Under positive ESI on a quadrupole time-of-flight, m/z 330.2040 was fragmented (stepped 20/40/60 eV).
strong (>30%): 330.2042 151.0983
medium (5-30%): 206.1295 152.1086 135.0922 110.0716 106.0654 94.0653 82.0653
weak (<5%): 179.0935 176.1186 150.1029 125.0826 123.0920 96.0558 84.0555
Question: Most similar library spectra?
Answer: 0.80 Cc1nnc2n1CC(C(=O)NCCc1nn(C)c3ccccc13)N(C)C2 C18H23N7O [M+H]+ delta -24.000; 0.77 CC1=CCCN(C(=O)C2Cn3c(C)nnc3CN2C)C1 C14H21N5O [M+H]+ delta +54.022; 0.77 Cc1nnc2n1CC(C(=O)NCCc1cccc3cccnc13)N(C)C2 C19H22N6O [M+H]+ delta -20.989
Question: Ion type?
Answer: [M+H]+
Question: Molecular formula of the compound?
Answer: C16H23N7O
Question: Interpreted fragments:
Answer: 206.1295 C11H16N3O+, 151.0983 C7H11N4+, 150.1029 C8H12N3+, 135.0922 C8H11N2+, 110.0716 C5H8N3+, 106.0654 C7H8N+, 94.0653 C6H8N+, 82.0653 C5H8N+
Question: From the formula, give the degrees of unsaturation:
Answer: 9
Question: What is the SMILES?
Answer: Cc1nnc2n1CC(C(=O)NCc1cccc(N(C)C)n1)N(C)C2
